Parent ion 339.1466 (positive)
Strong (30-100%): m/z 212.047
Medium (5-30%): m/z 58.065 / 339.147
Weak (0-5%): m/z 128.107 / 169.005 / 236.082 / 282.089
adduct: [M+H]+
neutral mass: 338.1397
formula: C17H23ClN2O3
smiles: CCN1CCC2(CC1)OCCN2C(=O)c1ccc(OC)c(Cl)c1
instrument: Orbitrap ID-X
collision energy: NCE 20%
